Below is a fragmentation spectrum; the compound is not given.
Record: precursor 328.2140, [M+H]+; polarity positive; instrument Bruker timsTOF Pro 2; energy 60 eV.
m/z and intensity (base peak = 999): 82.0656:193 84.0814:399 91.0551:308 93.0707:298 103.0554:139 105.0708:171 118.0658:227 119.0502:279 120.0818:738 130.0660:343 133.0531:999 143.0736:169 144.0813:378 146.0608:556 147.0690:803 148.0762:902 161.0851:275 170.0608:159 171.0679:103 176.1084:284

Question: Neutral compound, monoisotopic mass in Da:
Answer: 327.2059
Question: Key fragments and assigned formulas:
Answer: 148.0762 C9H10NO+, 147.0690 C7H7N4+, 146.0608 C9H8NO+, 144.0813 C10H10N+, 133.0531 C6H5N4+, 130.0660 C9H8N+, 120.0818 C8H10N+, 84.0814 C5H10N+
Question: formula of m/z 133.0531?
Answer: C6H5N4+
Question: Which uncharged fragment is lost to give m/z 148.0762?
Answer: C9H16N4
Question: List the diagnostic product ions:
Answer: 84.0814 = tetrahydropyridinium (piperidine type)
Question: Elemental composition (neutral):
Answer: C18H25N5O
Question: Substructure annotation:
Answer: amide; secondary amine; benzene ring; piperidine
Question: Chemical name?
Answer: N-ethyl-5-methyl-N-(3-methylphenyl)-1-(piperidin-4-yl)-1H-1,2,3-triazole-4-carboxamide
Question: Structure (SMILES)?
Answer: CCN(C(=O)c1nnn(C2CCNCC2)c1C)c1cccc(C)c1
